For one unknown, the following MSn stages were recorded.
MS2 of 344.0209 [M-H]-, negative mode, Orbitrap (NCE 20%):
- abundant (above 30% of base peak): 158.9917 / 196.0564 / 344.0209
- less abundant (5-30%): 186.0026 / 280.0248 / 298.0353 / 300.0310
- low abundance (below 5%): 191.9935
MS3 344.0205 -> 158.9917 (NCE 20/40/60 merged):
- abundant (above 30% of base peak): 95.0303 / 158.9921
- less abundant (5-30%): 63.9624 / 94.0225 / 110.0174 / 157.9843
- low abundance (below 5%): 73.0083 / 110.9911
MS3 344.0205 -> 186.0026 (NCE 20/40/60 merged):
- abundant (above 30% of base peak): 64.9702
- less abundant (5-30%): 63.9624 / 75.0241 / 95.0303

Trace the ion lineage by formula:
C14H9F3NO4S- -(C8H5F2NO2)-> C6H4FO2S-
C14H9F3NO4S- -(C7H4F2O2)-> C7H5FNO2S-
{"formula": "C14H10F3NO4S", "smiles": "O=C(O)c1ccc(F)c(CNS(=O)(=O)c2ccc(F)cc2F)c1"}
